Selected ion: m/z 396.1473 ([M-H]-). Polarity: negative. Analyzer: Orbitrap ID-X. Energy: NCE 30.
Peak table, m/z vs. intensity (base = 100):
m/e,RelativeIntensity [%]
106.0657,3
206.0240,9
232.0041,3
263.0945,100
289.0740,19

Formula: C22H24ClN3O2
Smiles: Cc1cccc(NC(=O)CCc2nc3cc(Cl)ccc3n(CC(C)C)c2=O)c1
